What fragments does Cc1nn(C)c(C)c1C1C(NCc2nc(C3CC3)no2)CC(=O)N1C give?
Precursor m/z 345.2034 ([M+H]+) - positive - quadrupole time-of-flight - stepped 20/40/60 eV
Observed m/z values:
strong (>30%): 235.120 [C11H15N4O2+] 314.161 [C16H20N5O2+] 125.072 [C6H9N2O+] 123.093 [C7H11N2+]
medium (5-30%): 111.093 [C6H11N2+] 204.113 [C11H14N3O+] 147.093 [C9H11N2+] 176.119 [C10H14N3+] 162.103 [C9H12N3+] 96.045 [C5H6NO+] 206.129 [C11H16N3O+] 123.056 [C6H7N2O+] 135.092 [C8H11N2+] 149.108 [C9H13N2+] 345.204 [C17H25N6O2+] 176.094 164.118 [C9H14N3+] 160.088 [C9H10N3+] 111.056 [C5H7N2O+]
Collision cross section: 178.9
